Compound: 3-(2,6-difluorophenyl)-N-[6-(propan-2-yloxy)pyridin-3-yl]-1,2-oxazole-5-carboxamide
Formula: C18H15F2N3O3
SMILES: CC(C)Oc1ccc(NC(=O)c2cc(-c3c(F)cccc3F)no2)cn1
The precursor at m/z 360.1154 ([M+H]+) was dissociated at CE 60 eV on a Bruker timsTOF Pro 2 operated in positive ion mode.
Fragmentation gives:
91.0299 13
103.0301 9
105.0453 7
119.0248 100
121.0404 8
137.0354 73
152.0313 48 C8H4F2N+
180.0264 14 C9H4F2NO+
